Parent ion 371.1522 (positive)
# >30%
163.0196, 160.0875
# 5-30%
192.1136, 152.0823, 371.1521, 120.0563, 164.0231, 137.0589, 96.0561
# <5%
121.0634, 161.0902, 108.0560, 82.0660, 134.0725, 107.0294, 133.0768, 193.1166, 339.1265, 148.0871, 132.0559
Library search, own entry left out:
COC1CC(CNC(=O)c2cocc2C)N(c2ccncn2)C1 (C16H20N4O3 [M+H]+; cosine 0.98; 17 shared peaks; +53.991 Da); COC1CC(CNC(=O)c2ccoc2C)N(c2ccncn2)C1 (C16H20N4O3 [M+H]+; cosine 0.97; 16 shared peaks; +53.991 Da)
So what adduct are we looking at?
[M+H]+
Candidate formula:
C19H19FN4O3
What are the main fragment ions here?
192.1136 C10H14N3O+, 163.0196 C9H4FO2+, 160.0875 C9H10N3+, 152.0823 C7H10N3O+, 108.0560 C5H6N3+, 96.0561 C4H6N3+, 82.0660 C5H8N+
Structure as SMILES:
COC1CC(CNC(=O)c2coc3cc(F)ccc23)N(c2ccncn2)C1
Instrument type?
Bruker timsTOF Pro 2
Collision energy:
40 eV
CCS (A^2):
191.4
